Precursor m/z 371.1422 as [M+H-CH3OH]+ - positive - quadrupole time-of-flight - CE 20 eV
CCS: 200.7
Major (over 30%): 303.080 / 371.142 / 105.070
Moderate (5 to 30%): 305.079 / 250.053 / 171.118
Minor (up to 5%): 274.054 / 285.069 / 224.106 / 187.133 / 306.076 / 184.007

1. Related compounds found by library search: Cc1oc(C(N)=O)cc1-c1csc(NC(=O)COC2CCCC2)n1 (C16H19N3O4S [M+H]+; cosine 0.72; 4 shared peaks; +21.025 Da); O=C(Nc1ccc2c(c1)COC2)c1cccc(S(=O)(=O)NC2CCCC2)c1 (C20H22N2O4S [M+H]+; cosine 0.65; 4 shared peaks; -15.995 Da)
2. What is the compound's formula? C21H26N2O4S
3. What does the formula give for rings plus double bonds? 10
4. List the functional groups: amide; methoxy; sulfonamide; benzene ring
5. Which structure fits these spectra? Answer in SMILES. c1cc(CNC(=O)c2cccc(S(=O)(=O)NC3CCCC3)c2)cc(COC)c1
